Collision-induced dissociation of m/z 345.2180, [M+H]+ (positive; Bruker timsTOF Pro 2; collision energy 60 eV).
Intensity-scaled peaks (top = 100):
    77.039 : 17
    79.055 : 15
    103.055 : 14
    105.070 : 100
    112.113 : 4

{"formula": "C20H28N2O3", "smiles": "Cc1ccc(CN2CC(C(=O)N(CC(C)(C)O)C3CC3)CC2=O)cc1"}
